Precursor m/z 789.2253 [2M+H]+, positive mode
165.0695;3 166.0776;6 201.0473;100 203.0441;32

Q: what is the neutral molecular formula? C22H19ClN2O3
Annotated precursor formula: C44H39Cl2N4O6+
Main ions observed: 201.0473 C13H10Cl+, 166.0776 C13H10+
Detected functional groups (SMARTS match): amide; benzene ring; aryl chloride
2D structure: NC(=O)c1ccc(OCC(=O)NC(c2ccccc2)c2ccc(Cl)cc2)cc1
Name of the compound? 4-({[(4-chlorophenyl)(phenyl)methyl]carbamoyl}methoxy)benzamide
MS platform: Bruker timsTOF Pro 2
Collision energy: 60 eV
CCS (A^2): 278.9
